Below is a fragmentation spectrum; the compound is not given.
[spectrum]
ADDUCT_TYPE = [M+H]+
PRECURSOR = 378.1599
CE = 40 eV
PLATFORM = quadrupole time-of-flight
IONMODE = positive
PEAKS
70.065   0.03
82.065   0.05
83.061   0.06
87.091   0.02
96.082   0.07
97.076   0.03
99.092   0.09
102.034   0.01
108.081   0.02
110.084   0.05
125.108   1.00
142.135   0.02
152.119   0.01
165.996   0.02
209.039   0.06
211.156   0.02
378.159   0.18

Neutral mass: 377.1522. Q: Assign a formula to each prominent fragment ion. 125.108 C7H13N2+, 99.092 C5H11N2+, 96.082 C6H10N+. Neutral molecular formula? C17H23N5O3S. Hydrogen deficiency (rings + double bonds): 9. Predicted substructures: amide, tertiary amine, nitrile, sulfonamide, benzene ring, piperazine. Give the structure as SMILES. O=S(=O)(NC(C)C(=O)NCC1CN2CCN1CC2)c1cccc(C#N)c1. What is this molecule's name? 2-(3-cyanobenzenesulfonamido)-N-({1,4-diazabicyclo[2.2.2]octan-2-yl}methyl)propanamide.
